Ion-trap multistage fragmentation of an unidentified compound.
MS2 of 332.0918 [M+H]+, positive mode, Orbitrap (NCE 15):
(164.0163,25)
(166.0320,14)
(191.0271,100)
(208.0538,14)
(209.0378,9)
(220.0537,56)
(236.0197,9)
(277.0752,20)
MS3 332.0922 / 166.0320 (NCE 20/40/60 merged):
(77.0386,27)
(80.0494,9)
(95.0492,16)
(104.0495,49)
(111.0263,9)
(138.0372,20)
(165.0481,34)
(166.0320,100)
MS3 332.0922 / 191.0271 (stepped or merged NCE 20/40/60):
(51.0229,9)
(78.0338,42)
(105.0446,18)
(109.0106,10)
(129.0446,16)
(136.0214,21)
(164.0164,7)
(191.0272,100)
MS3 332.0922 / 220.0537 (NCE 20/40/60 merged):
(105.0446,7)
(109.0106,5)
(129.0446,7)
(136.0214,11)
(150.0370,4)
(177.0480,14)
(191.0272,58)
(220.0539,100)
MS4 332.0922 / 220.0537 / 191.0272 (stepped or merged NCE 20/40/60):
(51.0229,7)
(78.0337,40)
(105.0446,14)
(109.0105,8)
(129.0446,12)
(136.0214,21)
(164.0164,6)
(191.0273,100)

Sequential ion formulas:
C13H14N7O2S+, minus C5H6N6O gives C8H8NOS+
C13H14N7O2S+, minus C3H4N4O gives C10H10N3OS+, minus CH3N gives C9H7N2OS+
{"formula": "C13H13N7O2S", "smiles": "Cc1noc(CNC(=O)c2c(-n3cnnn3)sc3c2CCC3)n1"}
